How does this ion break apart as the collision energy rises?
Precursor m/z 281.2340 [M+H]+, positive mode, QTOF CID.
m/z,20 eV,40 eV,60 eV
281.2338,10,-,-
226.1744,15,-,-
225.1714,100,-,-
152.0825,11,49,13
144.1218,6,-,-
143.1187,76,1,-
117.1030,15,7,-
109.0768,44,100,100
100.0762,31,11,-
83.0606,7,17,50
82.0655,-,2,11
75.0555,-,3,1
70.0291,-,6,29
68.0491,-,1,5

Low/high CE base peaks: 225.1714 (C11H21N4O+) / 109.0768 (C6H9N2+).
{"formula": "C15H28N4O", "smiles": "Cc1nn(C(C)(C)C)cc1C(C)NC(=O)N(C)C(C)C", "name": "1-[1-(1-tert-butyl-3-methyl-1H-pyrazol-4-yl)ethyl]-3-methyl-3-(propan-2-yl)urea"}
